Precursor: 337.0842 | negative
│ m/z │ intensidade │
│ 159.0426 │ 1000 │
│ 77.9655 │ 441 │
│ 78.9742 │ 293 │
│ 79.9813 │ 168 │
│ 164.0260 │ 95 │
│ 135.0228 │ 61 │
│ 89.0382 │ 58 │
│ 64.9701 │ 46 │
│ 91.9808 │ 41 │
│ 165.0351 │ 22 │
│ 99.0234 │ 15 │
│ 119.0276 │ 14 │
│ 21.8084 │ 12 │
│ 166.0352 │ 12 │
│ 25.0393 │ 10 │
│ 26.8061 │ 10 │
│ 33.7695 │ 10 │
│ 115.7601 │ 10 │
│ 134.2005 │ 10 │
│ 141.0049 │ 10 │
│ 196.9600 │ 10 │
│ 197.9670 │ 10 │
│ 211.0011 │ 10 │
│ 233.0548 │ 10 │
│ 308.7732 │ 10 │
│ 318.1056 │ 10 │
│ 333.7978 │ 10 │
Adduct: [M-H]-
Neutral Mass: 338.0912
Formula: C13H17F3N2O3S
Smiles: N1(S(=O)(=O)NCCc2ccc(C(F)(F)F)cc2)CCOCC1
Instrument: Bruker timsTOF Pro 2
Collision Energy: 60 eV
Ccs: 174.4
